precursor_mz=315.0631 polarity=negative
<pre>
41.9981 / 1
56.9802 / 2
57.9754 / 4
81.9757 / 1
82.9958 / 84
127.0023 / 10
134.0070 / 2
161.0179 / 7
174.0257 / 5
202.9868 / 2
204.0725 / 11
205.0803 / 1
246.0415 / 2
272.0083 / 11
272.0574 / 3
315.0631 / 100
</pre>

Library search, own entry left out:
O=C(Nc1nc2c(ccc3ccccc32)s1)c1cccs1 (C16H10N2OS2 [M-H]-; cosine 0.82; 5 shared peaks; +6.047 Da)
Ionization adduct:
[M-H]-
Molecule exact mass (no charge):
316.0704
Molecular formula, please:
C16H16N2OS2
Note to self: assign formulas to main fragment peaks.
272.0083 C13H8N2OS2-, 204.0725 C11H12N2S-, 82.9958 C4H3S-
Key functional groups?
amide; benzene ring; thiophene; thiazole
SMILES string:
CCCCc1ccc2nc(NC(=O)c3cccs3)sc2c1
Instrument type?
Orbitrap ID-X, MSn scans merged into one pseudo-MS2
Collision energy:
stepped or merged NCE 20/40/45/60
